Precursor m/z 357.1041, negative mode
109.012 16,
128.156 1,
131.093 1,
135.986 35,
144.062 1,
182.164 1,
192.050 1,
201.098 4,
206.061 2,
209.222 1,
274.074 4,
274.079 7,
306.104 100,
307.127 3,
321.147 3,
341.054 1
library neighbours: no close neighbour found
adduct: [M-H]-
candidate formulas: C8H18F4N4O7 (+0.6 ppm), C16H23ClN2O3S (-1.2 ppm), C25H14N2O (+2.1 ppm); 100 CHNOPSFCl formulas within 10 ppm
formula: C16H23ClN2O3S
fragments: 306.104 C15H18N2O3S-, 135.986 C6H2NOS-, 109.012 C6H5S-
groups: amide; methoxy; piperidine; thiophene; aryl chloride
smiles: COCCC(=O)N1CCC(NC(=O)C(C)c2ccc(Cl)s2)CC1
instrument: Bruker timsTOF Pro 2
collision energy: 40 eV
ccs: 201.0
